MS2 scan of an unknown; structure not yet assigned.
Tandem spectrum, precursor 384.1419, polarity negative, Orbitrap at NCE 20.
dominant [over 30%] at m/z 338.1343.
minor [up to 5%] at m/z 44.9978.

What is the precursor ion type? [M+HCOO]-. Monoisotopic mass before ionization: 339.1430. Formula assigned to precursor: C16H22N3O8-. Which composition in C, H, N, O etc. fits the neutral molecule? C15H21N3O6. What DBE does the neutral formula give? 7. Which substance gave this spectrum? LM 22A4. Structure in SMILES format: C(CO)NC(=O)c1cc(C(=O)NCCO)cc(C(=O)NCCO)c1.
